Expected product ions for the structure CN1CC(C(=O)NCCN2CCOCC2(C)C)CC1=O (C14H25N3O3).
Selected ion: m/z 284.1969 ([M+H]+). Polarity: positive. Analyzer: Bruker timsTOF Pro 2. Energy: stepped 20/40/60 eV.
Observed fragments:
284.197 100 C14H26N3O3+
126.055 60 C6H8NO2+
169.098 30 C8H13N2O2+
98.060 21 C5H8NO+
212.140 8 C10H18N3O2+
116.107 7 C6H14NO+
Ion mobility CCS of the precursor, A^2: 166.3
